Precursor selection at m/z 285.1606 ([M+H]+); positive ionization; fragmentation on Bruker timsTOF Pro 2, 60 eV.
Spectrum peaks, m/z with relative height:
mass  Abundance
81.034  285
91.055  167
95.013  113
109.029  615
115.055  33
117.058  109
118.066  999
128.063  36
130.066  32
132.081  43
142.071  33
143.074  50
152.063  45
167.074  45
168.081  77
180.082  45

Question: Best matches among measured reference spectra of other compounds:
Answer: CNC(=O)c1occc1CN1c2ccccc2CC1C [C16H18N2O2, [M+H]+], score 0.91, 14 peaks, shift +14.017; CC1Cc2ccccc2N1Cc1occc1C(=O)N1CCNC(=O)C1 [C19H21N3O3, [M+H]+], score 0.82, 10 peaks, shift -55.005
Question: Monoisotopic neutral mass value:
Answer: 284.1525
Question: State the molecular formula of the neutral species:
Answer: C17H20N2O2
Question: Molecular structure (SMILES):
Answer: CCNC(=O)c1ccoc1CN1c2ccccc2CC1C
